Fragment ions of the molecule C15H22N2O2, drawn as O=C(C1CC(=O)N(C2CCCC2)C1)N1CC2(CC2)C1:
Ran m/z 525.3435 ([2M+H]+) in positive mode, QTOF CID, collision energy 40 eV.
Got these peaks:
263.176 = 100 [C15H23N2O2+] | 195.113 = 31 [C10H15N2O2+] | 166.087 = 25 [C9H12NO2+] | 98.097 = 20 [C6H12N+] | 84.081 = 6 [C5H10N+]
CCS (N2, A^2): 236.7
